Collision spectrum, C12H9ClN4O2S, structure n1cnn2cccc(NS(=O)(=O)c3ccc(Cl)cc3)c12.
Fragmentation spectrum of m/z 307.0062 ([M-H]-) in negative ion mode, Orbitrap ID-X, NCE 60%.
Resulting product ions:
133.0511(1.00),131.0355(0.27),132.0433(0.12),174.9616(0.09),105.0326(0.06),126.9949(0.05),241.0276(0.05),111.0000(0.04),243.0433(0.03),307.0053(0.03)
